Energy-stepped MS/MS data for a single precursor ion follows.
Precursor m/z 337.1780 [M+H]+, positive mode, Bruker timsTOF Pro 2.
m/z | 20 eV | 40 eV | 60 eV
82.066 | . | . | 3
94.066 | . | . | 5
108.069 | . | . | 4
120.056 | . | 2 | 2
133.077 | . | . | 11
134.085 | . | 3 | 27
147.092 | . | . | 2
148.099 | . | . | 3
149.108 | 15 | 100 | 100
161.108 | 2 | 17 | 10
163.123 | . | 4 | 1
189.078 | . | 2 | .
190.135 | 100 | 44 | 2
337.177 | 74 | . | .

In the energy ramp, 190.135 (C11H16N3+) starts as the base peak and 149.108 (C9H13N2+) ends as it.
{"fragments": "190.135 C11H16N3+, 161.108 C10H13N2+, 149.108 C9H13N2+, 134.085 C8H10N2+, 133.077 C8H9N2+", "formula": "C18H20N6O", "smiles": "Cn1c(C2CC2)nc2c1CCN(Cc1nc(-c3ccccn3)no1)C2"}
